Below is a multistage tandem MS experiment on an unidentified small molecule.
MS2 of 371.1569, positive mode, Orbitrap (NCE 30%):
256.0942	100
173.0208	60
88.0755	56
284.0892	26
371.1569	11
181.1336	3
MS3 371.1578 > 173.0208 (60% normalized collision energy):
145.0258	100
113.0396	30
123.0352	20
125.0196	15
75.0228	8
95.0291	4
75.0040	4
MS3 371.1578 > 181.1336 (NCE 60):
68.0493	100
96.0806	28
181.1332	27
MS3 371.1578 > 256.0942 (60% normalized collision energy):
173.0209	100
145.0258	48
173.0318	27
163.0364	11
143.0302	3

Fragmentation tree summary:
C18H22F3N2O3+ -(C10H18N2O2)-> C8H4F3O+
C18H22F3N2O3+ -(C8H5F3O2)-> C10H17N2O+
C18H22F3N2O3+ -(C5H9NO2)-> C13H13F3NO+
Adduct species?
[M+H]+
From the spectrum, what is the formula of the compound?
C18H21F3N2O3
Propose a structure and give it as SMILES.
O=C(c1cccc(C(F)(F)F)c1)N1CCC(C(=O)N2CCOCC2)CC1
